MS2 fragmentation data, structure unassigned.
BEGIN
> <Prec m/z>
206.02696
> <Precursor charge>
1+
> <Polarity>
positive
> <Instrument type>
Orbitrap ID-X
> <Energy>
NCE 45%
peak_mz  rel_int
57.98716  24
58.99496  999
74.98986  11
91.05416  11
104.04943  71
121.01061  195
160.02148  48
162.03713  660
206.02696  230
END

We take [M+H]+, so the intact neutral weighs 206.02696 - 1.0073 = 205.0197 Da.
Neutral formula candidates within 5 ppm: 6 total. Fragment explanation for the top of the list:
C10H7NO2S -0.3 ppm, 100%
C5H8ClN5S +3.9 ppm, 51%
C5H10F3NS2 -4.8 ppm, 51%
Since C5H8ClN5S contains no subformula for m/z 162.03713, and C10H7NO2S yields C9H8NS+, the latter is preferred.
C10H7NO2S accounts for the largest share of fragment intensity and is selected (-0.3 ppm, RDBE 8).
Fragment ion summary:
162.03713 C9H8NS+, loss of carbon dioxide (CO2)
160.02148 C9H6NS+, loss of formic acid (or H2O + CO) (CH2O2)
Our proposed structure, O=C(O)c1cnc(-c2ccccc2)s1, matches the formula C10H7NO2S.
